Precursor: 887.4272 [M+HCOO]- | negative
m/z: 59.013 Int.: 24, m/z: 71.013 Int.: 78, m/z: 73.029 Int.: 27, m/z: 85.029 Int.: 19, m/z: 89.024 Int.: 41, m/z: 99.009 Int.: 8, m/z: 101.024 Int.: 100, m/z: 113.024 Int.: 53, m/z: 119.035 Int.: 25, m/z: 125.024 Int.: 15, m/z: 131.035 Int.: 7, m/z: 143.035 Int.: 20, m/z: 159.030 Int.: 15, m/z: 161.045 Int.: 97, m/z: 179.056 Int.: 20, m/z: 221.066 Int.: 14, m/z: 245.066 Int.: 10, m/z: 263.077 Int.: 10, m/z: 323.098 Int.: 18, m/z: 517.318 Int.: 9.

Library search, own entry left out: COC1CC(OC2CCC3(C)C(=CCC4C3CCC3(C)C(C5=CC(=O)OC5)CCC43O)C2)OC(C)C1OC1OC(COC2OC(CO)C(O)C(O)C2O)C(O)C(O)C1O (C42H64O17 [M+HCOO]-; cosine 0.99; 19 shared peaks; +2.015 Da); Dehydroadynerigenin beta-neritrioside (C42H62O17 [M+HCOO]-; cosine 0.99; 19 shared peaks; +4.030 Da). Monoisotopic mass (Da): 842.4300. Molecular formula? C42H66O17. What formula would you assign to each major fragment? 161.045 C6H9O5-, 119.035 C4H7O4-, 113.024 C5H5O3-, 101.024 C4H5O3-, 89.024 C3H5O3-, 73.029 C3H5O2-, 71.013 C3H3O2-, 59.013 C2H3O2-. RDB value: 10. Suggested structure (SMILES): COC1CC(OC2CCC3(C)C(CCC4C3CCC3(C)C(C5=CC(=O)OC5)CCC43O)C2)OC(C)C1OC1OC(COC2OC(CO)C(O)C(O)C2O)C(O)C(O)C1O. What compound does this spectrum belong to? Echujin. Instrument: Orbitrap ID-X. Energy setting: 30% (normalized).
